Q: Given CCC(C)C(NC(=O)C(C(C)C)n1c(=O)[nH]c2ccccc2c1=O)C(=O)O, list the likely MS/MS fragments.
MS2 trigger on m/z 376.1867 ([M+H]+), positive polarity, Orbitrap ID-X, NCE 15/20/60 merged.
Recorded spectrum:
55.054:13 86.096:7 132.102:16 146.023:25 163.050:86 217.097:70 245.092:100
